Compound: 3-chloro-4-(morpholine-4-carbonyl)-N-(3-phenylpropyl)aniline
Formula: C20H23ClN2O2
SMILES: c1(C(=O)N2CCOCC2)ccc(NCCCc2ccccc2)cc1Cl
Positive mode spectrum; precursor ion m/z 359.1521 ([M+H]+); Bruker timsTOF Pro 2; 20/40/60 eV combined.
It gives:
    91.0553 = 12 <C7H7+>
    114.0559 = 4 <C5H8NO2+>
    126.0110 = 3 <C6H5ClN+>
    139.0192 = 2
    152.0273 = 2 <C8H7ClN+>
    153.0340 = 2
    154.0063 = 9 <C7H5ClNO+>
    272.0839 = 100 <C16H15ClNO+>
    359.1524 = 54 <C20H24ClN2O2+>
Collision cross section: 187.7
